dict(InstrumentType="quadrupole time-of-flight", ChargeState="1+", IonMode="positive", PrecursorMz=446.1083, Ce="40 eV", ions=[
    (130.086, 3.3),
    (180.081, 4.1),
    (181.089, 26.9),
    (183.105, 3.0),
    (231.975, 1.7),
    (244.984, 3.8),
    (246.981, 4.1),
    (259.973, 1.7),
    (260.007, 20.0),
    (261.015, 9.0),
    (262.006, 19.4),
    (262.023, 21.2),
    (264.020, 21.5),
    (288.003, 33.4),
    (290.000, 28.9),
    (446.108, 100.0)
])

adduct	[M+H]+
formula	C21H24BrN3O3
groups	amide, methoxy, benzene ring, pyridine, piperazine, aryl bromide
smiles	C(OC)C(=O)N1CCN(C(=O)c2c(C)c(C3CC3)nc3ccc(Br)cc23)CC1
